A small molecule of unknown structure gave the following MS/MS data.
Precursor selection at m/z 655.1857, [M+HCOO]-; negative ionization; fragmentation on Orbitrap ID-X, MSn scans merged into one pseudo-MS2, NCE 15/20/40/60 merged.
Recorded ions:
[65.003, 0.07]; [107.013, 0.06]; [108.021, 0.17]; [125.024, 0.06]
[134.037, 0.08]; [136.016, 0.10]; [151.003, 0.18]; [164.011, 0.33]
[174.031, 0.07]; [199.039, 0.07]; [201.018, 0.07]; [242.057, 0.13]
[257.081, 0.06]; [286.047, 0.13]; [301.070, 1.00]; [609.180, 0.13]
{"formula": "C28H34O15", "np_class": "Shikimates and Phenylpropanoids > Flavonoids > Flavanones", "name": "hesperidin", "smiles": "COc1ccc(C2CC(=O)c3c(O)cc(OC4OC(COC5OC(C)C(O)C(O)C5O)C(O)C(O)C4O)cc3O2)cc1O", "reported_from": "Citrus reticulata, Citrus deliciosa, Citrus unshiu, Citrus maxima and others"}
